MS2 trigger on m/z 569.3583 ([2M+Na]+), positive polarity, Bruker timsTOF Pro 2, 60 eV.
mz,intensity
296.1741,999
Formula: C16H23N3O
Fragments: 296.1741 C16H23N3NaO+
